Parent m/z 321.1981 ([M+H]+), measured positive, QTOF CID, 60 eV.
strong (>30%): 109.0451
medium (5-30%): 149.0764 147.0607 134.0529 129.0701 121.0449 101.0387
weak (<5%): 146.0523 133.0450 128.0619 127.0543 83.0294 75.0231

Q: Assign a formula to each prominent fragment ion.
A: 134.0529 C9H7F+; 121.0449 C8H6F+; 109.0451 C7H6F+
Q: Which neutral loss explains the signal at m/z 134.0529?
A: C9H19N2O2
Q: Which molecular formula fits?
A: C18H25FN2O2
Q: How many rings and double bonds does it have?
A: 7
Q: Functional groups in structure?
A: amide; alcohol; tertiary amine; benzene ring; piperazine; aryl fluoride
Q: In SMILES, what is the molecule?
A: CC(O)CN1CCN(C(=O)C2(c3cccc(F)c3)CCC2)CC1
